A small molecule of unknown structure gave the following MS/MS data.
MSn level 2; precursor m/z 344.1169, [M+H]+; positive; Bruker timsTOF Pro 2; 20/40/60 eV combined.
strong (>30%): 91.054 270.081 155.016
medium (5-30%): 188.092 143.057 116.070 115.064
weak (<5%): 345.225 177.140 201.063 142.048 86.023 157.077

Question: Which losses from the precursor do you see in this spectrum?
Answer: C3H6O2 (C3H6O2 (methyl acetate or propionic acid)) to 270.081
Question: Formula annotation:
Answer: C15H21NO6S
Question: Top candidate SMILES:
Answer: O=S(=O)(c1ccc(C)cc1)N(C)C(C(=O)OCC)C(=O)OCC
